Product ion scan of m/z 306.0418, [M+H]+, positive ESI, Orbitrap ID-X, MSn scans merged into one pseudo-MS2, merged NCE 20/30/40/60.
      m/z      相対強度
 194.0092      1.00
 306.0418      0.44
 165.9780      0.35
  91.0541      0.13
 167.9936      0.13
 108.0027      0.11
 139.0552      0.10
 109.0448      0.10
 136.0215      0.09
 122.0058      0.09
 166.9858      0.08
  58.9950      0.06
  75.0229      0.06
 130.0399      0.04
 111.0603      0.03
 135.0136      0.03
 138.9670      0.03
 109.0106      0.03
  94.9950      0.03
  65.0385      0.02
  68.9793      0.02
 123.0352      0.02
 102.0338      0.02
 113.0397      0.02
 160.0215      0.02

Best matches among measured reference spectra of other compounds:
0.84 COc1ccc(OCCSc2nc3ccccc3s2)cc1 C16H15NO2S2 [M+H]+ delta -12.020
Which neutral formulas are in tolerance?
C15H12FNOS2 (+0.3 ppm), C12H8ClF4N3 (+0.8 ppm), C17H8ClN3O (-3.5 ppm); 33 CHNOPSFCl formulas within 5 ppm
Formula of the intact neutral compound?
C15H12FNOS2
Structure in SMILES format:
Fc1ccccc1OCCSc1nc2ccccc2s1
